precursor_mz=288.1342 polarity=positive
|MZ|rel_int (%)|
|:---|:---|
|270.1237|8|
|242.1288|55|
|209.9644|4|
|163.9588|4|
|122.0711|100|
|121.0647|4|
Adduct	[M+H]+
Candidate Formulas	C15H17N3O3 (-0.2 ppm), C11H21F3NO2P (+2.5 ppm), C8H17N9OS (-2.6 ppm); 13 CHNOPSFCl formulas within 5 ppm
Formula	C15H17N3O3
Fragments	270.1237 C15H16N3O2+; 242.1288 C14H16N3O+; 122.0711 C6H8N3+
Groups	amide; alcohol; methoxy; benzene ring; pyrazole
Smiles	COc1cccc(C(O)C(=O)N2CCc3cn[nH]c3C2)c1
Instrument	Orbitrap ID-X
Collision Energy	NCE 20
